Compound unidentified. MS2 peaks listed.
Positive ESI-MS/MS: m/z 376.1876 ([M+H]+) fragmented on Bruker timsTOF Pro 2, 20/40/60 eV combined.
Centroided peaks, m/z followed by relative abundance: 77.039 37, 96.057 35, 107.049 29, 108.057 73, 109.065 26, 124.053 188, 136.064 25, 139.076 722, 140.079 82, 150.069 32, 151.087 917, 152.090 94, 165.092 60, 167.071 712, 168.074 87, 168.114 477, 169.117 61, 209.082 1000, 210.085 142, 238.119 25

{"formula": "C19H25N3O5", "smiles": "C(C)(C)(C)c1cc(C(=O)NC(CC(=O)O)c2ccc(OC)c(OC)c2)[nH]n1"}
